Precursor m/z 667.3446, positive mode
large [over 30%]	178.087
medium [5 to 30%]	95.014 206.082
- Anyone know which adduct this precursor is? [2M+H]+
- Mass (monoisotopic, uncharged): 333.1689
- Give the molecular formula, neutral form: C17H23N3O4
- Which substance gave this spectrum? 1-ethyl-4-[1-(furan-2-carbonyl)piperidine-2-carbonyl]piperazin-2-one
- Propose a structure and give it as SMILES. CCN1CCN(C(=O)C2CCCCN2C(=O)c2ccco2)CC1=O
- Which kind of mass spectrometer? Bruker timsTOF Pro 2
- Which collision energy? 60 eV
- CCS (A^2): 239.8
